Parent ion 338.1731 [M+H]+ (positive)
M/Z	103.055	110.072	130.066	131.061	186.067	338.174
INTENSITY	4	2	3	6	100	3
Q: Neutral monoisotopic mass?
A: 337.1651
Q: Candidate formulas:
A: C19H22F3NO (+1.4 ppm), C17H19N7O (+2.1 ppm), C15H24N5O2P (-2.8 ppm), C21H23NO3 (-5.8 ppm), C12H19F4N7 (+6.0 ppm); 38 CHNOPSFCl formulas within 10 ppm
Q: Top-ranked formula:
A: C17H19N7O
Q: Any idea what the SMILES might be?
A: CCc1nnc2n1CCN(C(=O)c1cnn(-c3cccc(C)c3)n1)C2
Q: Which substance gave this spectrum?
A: 4-{3-ethyl-5H,6H,7H,8H-[1,2,4]triazolo[4,3-a]pyrazine-7-carbonyl}-2-(3-methylphenyl)-2H-1,2,3-triazole
Q: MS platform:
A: Bruker timsTOF Pro 2
Q: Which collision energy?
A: 40 eV
Q: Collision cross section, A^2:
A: 189.3
